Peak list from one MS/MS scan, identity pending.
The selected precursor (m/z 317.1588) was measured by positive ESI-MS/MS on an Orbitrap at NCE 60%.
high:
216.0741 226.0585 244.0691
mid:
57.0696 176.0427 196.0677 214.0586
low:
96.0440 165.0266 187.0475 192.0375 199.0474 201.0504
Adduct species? [M+H]+
Provide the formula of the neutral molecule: C14H19F3N4O
Functional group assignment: amide, aniline nitrogen, pyrrolidine, pyrimidine, trifluoromethyl
Report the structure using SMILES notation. CC(C)(C)NC(=O)C1CCN(c2nccc(C(F)(F)F)n2)C1
